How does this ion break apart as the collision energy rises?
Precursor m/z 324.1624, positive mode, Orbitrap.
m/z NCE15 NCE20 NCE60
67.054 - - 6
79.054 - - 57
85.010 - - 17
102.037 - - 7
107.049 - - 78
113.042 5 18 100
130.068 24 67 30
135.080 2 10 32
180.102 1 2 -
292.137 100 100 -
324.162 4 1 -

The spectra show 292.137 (C16H22NO2S+) as the strongest signal at low energy, with 113.042 (C6H9S+) taking its place at high energy.
What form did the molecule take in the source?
[M+H]+
Which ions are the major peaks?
292.137 C16H22NO2S+; 135.080 C9H11O+; 130.068 C6H12NS+; 113.042 C6H9S+; 107.049 C7H7O+; 85.010 C4H5S+; 79.054 C6H7+
Anyone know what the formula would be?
C17H25NO3S
Please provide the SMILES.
C1CSCCC1(CNC(=O)Cc1ccc(OCC)cc1)OC
